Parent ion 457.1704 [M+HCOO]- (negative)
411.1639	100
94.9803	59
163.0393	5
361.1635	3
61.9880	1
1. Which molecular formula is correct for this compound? C20H28O9
2. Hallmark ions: 163.0393 = coumarate
3. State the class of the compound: Lipids and lipid-like molecules > Fatty Acyls > Fatty acyl glycosides
4. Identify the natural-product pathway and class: Shikimates and Phenylpropanoids; Phenylpropanoids (C6-C3)
5. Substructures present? ester; phenol; alcohol; glycoside; benzene ring
6. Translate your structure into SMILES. C1(CO)OC(OC(C)CC(C)OC(=O)C=Cc2ccc(O)cc2)C(O)C(O)C1O
7. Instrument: Orbitrap ID-X
8. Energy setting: NCE 20%
